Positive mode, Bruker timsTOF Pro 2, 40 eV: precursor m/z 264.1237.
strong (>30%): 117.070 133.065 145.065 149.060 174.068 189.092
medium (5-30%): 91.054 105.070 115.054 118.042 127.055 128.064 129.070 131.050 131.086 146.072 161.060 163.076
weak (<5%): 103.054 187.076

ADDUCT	[M+H]+
FORMULA	C14H17NO4
SMILES	O=C(O)CN1CCCC1c1cccc2c1OCCO2
